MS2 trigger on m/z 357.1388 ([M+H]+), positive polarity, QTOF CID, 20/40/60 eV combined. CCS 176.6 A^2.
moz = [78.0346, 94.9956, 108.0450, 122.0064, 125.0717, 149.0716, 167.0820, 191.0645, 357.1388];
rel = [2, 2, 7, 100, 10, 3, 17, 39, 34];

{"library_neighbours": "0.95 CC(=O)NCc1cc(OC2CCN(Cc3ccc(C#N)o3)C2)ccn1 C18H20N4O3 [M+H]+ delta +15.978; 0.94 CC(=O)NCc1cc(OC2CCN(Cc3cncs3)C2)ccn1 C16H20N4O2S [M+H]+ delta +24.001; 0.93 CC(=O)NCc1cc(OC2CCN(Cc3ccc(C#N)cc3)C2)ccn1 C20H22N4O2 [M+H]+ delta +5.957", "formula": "C18H20N4O2S", "fragments": "191.0645 C10H11N2S+; 167.0820 C8H11N2O2+; 125.0717 C6H9N2O+; 122.0064 C6H4NS+; 108.0450 C6H6NO+", "smiles": "CC(=O)NCc1cc(OC2CCN(Cc3cc(C#N)cs3)C2)ccn1"}
